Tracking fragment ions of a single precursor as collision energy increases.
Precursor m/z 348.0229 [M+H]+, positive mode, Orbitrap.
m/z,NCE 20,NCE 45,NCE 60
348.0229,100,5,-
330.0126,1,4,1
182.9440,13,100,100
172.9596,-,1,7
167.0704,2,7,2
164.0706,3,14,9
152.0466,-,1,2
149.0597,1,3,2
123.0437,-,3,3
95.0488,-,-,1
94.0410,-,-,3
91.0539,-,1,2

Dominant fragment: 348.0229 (C16H15BrNO3+) at low energy, 182.9440 (C7H4BrO+) at high energy.
- Interpreted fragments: 182.9440 C7H4BrO+; 164.0706 C9H10NO2+
- Elemental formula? C16H14BrNO3
- Proposed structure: Cc1cc(NC(=O)c2ccc(Br)cc2)cc2c1OCCO2
- What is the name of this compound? 4-bromo-N-(8-methyl-2,3-dihydro-1,4-benzodioxin-6-yl)benzamide
